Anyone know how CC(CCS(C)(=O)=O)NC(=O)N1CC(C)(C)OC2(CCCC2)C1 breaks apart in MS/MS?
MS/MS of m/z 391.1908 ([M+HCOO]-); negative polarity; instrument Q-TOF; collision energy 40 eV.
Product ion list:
# Big peaks (>30%)
176.0383 [C6H10NO3S-]	78.9865 [CH3O2S-]
# Mid-size peaks (5-30%)
345.1846 [C16H29N2O4S-]	83.0499 [C5H7O-]	63.9632 [O2S-]
# Small peaks (<5%)
345.0692
